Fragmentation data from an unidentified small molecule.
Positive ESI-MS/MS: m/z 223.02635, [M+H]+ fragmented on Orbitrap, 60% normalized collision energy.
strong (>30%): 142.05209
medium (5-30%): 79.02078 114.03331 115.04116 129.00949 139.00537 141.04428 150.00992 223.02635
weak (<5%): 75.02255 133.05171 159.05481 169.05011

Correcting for [M+H]+, the parent compound comes out at 223.02635 - 1.0073 = 222.0191 Da.
formula_candidates=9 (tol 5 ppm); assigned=C10H7ClN2O2; error=-2.4 ppm; rdbe=8
Explaining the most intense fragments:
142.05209 C9H6N2+, loss of CH2ClO2
141.04428 C9H5N2+, loss of CH3ClO2
75.02255 C6H3+, loss of C4H5ClN2O2
The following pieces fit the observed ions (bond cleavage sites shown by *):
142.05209 *c1ccc(-n2ccc(*)n2)cc1
141.04428 *c1ccc(-n2ccc(*)n2)cc1
75.02255 *c1ccc(*)cc1
Output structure O=C(O)c1ccn(-c2ccc(Cl)cc2)n1, formula C10H7ClN2O2.
